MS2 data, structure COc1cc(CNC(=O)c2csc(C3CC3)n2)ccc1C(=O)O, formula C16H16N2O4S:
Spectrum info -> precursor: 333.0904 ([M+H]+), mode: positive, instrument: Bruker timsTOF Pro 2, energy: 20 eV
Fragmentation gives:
| m/z | rel. int. |
|---|---|
| 137.0609 | 4 |
| 152.0168 | 4 |
| 164.0714 | 6 |
| 165.0555 | 100 |
| 315.0801 | 6 |
| 333.0907 | 13 |
Collision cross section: 188.8
